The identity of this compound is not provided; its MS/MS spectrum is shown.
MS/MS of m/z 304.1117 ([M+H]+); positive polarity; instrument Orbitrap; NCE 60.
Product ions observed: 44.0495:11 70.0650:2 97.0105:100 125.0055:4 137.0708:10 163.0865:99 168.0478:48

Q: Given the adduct [M+H]+, what is the neutral mass? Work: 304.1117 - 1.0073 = 303.1044 Da.
Of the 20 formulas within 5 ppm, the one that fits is C15H17N3O2S (+0.9 ppm, RDBE 9).
Working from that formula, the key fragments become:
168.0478 C8H10NOS+, loss of C7H8N2O
163.0865 C9H11N2O+, loss of C6H7NOS
137.0708 C7H9N2O+, loss of C8H9NOS
97.0105 C5H5S+, loss of C10H13N3O2
44.0495 C2H6N+, loss of C13H12N2O2S
Which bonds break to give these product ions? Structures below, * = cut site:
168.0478 *CCNC(=O)Cc1cccs1
163.0865 *CCn1nc2c(cc1=O)CCC2
137.0708 *n1nc2c(cc1=O)CCC2
97.0105 *Cc1cccs1
Correct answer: O=C(Cc1cccs1)NCCn1nc2c(cc1=O)CCC2 with formula C15H17N3O2S
